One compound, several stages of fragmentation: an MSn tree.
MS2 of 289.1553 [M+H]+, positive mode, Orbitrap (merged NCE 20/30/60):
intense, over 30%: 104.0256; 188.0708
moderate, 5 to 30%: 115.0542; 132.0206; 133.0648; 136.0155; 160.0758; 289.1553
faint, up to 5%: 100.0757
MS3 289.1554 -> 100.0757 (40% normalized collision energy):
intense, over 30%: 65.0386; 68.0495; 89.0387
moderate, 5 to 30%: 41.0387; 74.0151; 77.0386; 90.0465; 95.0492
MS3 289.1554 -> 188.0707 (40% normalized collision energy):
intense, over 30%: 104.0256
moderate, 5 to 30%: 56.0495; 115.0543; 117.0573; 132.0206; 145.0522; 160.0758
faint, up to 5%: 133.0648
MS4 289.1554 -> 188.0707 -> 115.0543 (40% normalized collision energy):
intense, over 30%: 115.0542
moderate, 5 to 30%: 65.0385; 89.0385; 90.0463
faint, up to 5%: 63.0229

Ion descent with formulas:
C16H21N2O3+ -(C11H11NO2)-> C5H10NO+
C16H21N2O3+ -(C5H11NO)-> C11H10NO2+
FORMULA: C16H20N2O3
SMILES: COC1CCN(C(=O)c2ccc(C(=O)NC3CC3)cc2)C1
